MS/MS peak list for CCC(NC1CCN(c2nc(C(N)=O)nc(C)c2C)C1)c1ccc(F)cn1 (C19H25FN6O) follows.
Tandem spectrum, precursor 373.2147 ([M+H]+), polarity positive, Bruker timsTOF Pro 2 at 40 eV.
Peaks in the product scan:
	110.0405 / 193
	138.0718 / 999
	146.0717 / 71
	157.0762 / 86
	163.0982 / 893
	174.0665 / 150
	174.1031 / 549
	176.1179 / 128
	179.0945 / 95
	191.0932 / 265
	191.1296 / 610
	207.1157 / 177
	208.1191 / 128
	219.1247 / 557
	236.1513 / 740
	373.2156 / 83
